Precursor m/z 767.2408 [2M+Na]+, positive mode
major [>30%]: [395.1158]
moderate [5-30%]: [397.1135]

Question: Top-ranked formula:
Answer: C18H20N4O3S
Question: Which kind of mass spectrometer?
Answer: Bruker timsTOF Pro 2
Question: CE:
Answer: 40 eV
Question: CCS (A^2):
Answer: 273.1
